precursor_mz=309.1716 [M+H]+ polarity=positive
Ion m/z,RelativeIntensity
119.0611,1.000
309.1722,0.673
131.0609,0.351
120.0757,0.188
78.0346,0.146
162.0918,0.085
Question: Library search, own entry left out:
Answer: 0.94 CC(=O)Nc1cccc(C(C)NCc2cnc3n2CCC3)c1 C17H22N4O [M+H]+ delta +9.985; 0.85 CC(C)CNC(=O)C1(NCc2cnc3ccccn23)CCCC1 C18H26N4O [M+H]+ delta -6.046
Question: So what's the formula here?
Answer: C18H20N4O
Question: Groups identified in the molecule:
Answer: amide; secondary amine; benzene ring; pyridine; imidazole
Question: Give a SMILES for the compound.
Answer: n12ccccc1ncc2CNC(C)c1cccc(NC(C)=O)c1
Question: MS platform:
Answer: Bruker timsTOF Pro 2
Question: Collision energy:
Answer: stepped 20/40/60 eV
Question: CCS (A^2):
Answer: 164.8
